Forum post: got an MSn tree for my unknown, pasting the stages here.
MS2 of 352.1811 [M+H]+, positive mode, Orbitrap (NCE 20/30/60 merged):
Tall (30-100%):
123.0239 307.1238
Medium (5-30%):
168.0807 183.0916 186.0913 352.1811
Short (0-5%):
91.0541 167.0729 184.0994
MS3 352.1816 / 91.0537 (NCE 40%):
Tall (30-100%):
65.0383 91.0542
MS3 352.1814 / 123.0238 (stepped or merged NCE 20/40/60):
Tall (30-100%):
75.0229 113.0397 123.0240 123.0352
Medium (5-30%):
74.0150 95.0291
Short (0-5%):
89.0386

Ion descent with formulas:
C21H23FN3O+, minus C14H19N3 gives C7H4FO+
Composition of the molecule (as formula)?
C21H22FN3O
SMILES:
CN(C)C1CCc2[nH]c3ccc(NC(=O)c4ccc(F)cc4)cc3c2C1
